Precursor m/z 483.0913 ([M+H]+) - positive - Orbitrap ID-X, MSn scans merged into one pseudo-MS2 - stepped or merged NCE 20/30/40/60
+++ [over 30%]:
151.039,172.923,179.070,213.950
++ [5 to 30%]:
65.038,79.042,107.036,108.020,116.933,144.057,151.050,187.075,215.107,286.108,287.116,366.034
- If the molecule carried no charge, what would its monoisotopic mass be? 482.0841
- Formula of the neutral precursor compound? C24H23BrN2O4
- Identify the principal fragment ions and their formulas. 287.116 C16H17NO4+, 213.950 C7H5BrNO2+, 172.923 C5H2BrO2+
- In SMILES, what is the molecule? CCOc1ccc(C(CNC(=O)c2ccc(Br)o2)c2c[nH]c3ccccc23)cc1OC
